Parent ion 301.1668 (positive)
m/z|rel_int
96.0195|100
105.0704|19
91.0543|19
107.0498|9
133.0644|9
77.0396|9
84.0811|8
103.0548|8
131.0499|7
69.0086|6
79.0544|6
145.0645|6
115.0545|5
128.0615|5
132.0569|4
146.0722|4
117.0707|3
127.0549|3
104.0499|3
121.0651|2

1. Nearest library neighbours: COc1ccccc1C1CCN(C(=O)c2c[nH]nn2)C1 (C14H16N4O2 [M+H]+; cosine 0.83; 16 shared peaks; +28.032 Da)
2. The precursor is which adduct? [M+H]+
3. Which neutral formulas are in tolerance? C16H20N4O2 (+3.0 ppm), C16H28OS2 (+4.6 ppm), C13H24ClF3N2 (+5.0 ppm), C11H20F4N4O (+7.3 ppm), C13H26F2O3S (+8.2 ppm); 25 CHNOPSFCl formulas within 10 ppm
4. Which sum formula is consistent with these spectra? C16H20N4O2
5. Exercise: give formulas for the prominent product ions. 133.0644 C9H9O+; 107.0498 C7H7O+; 105.0704 C8H9+; 96.0195 C3H2N3O+; 91.0543 C7H7+
6. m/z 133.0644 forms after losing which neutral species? C7H12N4O
7. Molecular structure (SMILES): CCOc1ccccc1C1CCN(C(=O)c2c[nH]nn2)CC1
8. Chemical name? 4-(2-ethoxyphenyl)-1-(1H-1,2,3-triazole-4-carbonyl)piperidine
9. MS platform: Bruker timsTOF Pro 2
10. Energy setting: 60 eV
11. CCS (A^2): 174.3
